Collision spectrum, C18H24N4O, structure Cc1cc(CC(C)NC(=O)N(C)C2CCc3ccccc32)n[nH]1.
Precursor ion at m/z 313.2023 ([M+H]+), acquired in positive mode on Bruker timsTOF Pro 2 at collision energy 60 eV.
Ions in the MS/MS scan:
LARGE | 95.0608 [C5H7N2+]; 115.0549 [C9H7+]; 117.0706 [C9H9+]; 123.0922 [C7H11N2+]
MEDIUM | 83.0607 [C4H7N2+]; 91.0547 [C7H7+]
Ion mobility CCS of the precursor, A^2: 175.2
